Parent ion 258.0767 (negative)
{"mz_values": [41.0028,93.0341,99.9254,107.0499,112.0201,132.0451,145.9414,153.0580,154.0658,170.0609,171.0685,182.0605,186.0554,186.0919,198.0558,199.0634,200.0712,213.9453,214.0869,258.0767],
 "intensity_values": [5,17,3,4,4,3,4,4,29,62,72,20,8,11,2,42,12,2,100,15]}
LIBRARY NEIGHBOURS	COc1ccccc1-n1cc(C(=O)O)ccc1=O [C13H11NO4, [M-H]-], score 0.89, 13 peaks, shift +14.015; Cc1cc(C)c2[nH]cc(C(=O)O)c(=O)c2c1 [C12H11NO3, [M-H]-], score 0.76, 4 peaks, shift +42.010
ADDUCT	[M-H]-
FORMULA	C14H13NO4
NEUTRAL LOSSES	CO2 (carbon dioxide) to 214.0869
RDBE	9
GROUPS	carboxylic acid, methoxy, benzene ring, pyridine
SMILES	COc1ccc(C)cc1-n1cc(C(=O)O)ccc1=O
INSTRUMENT	Orbitrap ID-X
COLLISION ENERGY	merged NCE 20/30/60
